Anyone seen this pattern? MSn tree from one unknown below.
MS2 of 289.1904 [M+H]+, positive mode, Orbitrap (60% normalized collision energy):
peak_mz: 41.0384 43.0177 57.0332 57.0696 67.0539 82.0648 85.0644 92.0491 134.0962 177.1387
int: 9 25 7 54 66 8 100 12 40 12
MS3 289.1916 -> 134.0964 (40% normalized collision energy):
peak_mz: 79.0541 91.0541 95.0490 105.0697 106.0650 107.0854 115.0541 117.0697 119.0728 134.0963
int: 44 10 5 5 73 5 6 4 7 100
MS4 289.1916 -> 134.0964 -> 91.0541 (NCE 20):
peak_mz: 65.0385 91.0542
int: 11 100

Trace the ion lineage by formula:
C17H25N2O2+ -(C8H13NO2)-> C9H12N+ -(C2H5N)-> C7H7+
{"formula": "C17H24N2O2", "smiles": "O=C(C1CCCCO1)N1CCC(Cc2cccnc2)CC1"}
